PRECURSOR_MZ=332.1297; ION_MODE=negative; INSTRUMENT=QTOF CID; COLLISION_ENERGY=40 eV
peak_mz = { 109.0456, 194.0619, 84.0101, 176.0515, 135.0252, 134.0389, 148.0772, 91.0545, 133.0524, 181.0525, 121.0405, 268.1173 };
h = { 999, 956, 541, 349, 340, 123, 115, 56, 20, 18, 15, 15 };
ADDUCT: [M+HCOO]-
CANDIDATE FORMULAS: C20H17NO (+1.7 ppm), C17H18FNO2 (-2.3 ppm), C10H18FN7S (-4.7 ppm), C14H19F2NO3 (-6.3 ppm); 26 CHNOPSFCl formulas within 10 ppm
FORMULA: C17H18FNO2
SMILES: O=C(Cc1ccc(F)cc1)NCC(O)Cc1ccccc1
